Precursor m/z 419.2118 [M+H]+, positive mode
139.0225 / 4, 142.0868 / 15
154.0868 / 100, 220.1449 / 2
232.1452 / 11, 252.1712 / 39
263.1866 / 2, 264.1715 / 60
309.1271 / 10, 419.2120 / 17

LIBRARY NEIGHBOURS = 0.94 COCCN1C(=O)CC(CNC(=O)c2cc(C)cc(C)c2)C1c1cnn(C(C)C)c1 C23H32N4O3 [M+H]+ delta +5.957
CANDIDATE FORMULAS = C21H30N4O3S (+1.6 ppm), C16H37Cl2N4O2P (+3.4 ppm), C18H29ClF2N6O (-3.4 ppm), C20H29F3N2O4 (-8.2 ppm); 117 CHNOPSFCl formulas within 10 ppm
FORMULA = C21H30N4O3S
SMILES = COCCN1C(=O)CC(CNC(=O)c2cc(C)sc2C)C1c1cnn(C(C)C)c1
INSTRUMENT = Bruker timsTOF Pro 2
COLLISION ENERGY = 20 eV
CCS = 203.3
